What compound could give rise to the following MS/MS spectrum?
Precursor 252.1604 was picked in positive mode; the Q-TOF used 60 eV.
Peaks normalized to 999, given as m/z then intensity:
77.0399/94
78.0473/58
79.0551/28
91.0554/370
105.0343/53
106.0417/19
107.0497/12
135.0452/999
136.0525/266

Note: [M+H]+ assumed; M = 252.1604 - 1.0073 = 251.1531 Da.
Searched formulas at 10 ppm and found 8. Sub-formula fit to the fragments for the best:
C7H21N7OS +1.2 ppm, 53%
C14H21NO3 +3.9 ppm, 100%
C12H18FN5 -6.0 ppm, 33%
C9H22ClN5O +7.3 ppm, 53%
C8H22N5O2P +8.0 ppm, 18%
Consensus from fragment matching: C14H21NO3 (+3.9 ppm error, RDBE 5).
Diagnostic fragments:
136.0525 C8H8O2+, loss of C6H14NO
135.0452 C8H7O2+, loss of C6H15NO
91.0554 C7H7+, loss of C7H15NO3; benzyl/tropylium
78.0473 C6H6+, loss of C8H16NO3
77.0399 C6H5+, loss of C8H17NO3; phenyl
Answer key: N-[(2,3-dimethoxyphenyl)methyl]oxan-4-amine (C14H21NO3); SMILES c1ccc(CNC2CCOCC2)c(OC)c1OC
